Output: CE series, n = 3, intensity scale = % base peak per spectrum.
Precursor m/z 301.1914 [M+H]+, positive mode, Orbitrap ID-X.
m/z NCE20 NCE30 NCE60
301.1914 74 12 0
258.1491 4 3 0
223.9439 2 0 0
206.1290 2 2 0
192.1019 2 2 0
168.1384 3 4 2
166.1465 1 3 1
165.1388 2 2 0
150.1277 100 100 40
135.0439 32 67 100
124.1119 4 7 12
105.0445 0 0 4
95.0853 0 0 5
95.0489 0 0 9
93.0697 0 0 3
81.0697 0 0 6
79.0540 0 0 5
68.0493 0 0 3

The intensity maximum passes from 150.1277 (C10H16N+) at low energy to 135.0439 (C8H7O2+) at high energy.
Fragment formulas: 150.1277 C10H16N+, 135.0439 C8H7O2+, 124.1119 C8H14N+
Top-ranked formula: C18H24N2O2
Propose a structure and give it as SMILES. COc1ccccc1C(=O)N1CC(N2CC3CCCC3C2)C1
